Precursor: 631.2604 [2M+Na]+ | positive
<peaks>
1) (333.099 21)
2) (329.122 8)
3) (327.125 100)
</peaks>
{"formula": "C15H20N4OS", "fragments": "327.125 C15H20N4NaOS+", "instrument": "Bruker timsTOF Pro 2", "collision_energy": "40 eV", "ccs": "244.3"}
